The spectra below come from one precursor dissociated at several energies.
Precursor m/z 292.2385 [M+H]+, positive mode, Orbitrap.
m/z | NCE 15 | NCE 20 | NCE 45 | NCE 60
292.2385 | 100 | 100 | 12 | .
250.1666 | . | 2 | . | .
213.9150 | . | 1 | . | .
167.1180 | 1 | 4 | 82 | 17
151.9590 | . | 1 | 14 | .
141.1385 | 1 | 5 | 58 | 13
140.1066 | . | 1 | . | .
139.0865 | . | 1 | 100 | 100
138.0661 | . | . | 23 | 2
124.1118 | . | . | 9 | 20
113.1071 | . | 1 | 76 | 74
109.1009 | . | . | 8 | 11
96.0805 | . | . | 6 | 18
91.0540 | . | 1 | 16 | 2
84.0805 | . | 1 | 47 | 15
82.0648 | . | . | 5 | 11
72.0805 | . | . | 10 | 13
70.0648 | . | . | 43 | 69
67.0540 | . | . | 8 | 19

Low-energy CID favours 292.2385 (C17H30N3O+), whereas high-energy CID favours 139.0865 (C7H11N2O+).
Question: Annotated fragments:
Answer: 167.1180 C9H15N2O+; 141.1385 C8H17N2+; 139.0865 C7H11N2O+; 138.0661 C6H8N3O+; 124.1118 C8H14N+; 113.1071 C6H13N2+; 109.1009 C8H13+; 96.0805 C6H10N+
Question: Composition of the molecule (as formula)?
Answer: C17H29N3O
Question: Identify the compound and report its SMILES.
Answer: O=C(NCC12CCC(CC1)C2)N1CCC(N2CCCC2)C1
